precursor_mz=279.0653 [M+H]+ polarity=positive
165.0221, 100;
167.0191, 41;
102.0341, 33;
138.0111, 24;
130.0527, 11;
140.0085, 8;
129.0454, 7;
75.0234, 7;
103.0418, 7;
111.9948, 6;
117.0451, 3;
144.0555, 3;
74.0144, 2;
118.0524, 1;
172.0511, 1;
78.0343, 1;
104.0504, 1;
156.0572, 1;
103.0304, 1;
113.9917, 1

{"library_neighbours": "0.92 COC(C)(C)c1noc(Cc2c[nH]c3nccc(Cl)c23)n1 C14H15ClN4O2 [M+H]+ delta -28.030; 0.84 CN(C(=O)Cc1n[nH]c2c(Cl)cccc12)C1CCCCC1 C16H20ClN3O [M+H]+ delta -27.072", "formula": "C12H11ClN4O2", "fragments": "165.0221 C8H6ClN2+, 130.0527 C8H6N2+, 102.0341 C7H4N+", "smiles": "COCc1noc(Cc2c[nH]c3nccc(Cl)c23)n1", "instrument": "Bruker timsTOF Pro 2", "collision_energy": "60 eV", "ccs": "164.7"}
